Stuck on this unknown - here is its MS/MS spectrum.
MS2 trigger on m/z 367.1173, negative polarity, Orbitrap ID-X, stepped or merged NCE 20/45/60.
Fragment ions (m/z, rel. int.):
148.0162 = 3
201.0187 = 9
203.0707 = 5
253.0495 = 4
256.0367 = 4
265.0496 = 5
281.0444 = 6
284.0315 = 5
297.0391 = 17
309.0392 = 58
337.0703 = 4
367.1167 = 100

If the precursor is [M-H]-, then M = 367.1173 + 1.0073 = 368.1246 Da.
Even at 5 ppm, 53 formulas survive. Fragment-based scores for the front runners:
C9H20F4N6O3S -2.2 ppm, 88%
C11H18F2N6O6 -2.7 ppm, 85%
C19H22F2O3S -3.2 ppm, 100%
C13H21F5O6 -3.4 ppm, 86%
C21H20O6 -3.8 ppm, 100%
Coverage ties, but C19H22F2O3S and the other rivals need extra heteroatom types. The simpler C21H20O6 is right (-3.8 ppm; RDBE 12).
Fragment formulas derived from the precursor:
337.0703 C19H13O6-, loss of C2H6
297.0391 C16H9O6-, loss of C5H10
284.0315 C15H8O6-, loss of C6H11
281.0444 C16H9O5-, loss of C5H10O
265.0496 C16H9O4-, loss of C5H10O2
256.0367 C14H8O5-, loss of C7H11O
253.0495 C15H9O4-, loss of C6H10O2
201.0187 C11H5O4-, loss of C10H14O2
Fragments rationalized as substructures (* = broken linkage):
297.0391 *c1c(O)cc2oc(=O)c(-c3ccc(O)cc3O)cc2c1OC
284.0315 *Oc1c(*)c(O)cc2oc(=O)c(-c3ccc(O)cc3O)cc12
201.0187 *Cc1c(O)cc2oc(=O)c(*)cc2c1OC
Structure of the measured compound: Glycycoumarin, C21H20O6, COc1c(CC=C(C)C)c(O)cc2oc(=O)c(-c3ccc(O)cc3O)cc12.
Predicted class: Hydroxyisoflavonoids
